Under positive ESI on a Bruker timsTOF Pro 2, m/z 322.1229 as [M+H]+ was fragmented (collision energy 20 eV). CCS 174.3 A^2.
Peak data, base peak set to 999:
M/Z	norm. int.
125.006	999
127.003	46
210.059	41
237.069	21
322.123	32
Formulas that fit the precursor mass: C10H22F3N3OS2 (0.0 ppm), C15H19N3O3S (+2.8 ppm), C14H21ClFNO4 (+4.1 ppm), C18H15F4N (+4.9 ppm); 53 CHNOPSFCl formulas within 10 ppm. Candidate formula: C15H19N3O3S. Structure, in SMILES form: Cc1ccc(C(=O)N2CCOCC2c2nnc(C(C)C)o2)s1.
